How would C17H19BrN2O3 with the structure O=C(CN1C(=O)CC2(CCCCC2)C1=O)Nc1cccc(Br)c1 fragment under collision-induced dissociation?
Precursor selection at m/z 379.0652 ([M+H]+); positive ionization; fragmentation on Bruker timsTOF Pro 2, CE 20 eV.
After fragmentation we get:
# Major
180.103 [C10H14NO2+]; 208.097 [C11H14NO3+]
# Moderate
152.107 [C9H14NO+]; 379.066 [C17H20BrN2O3+]
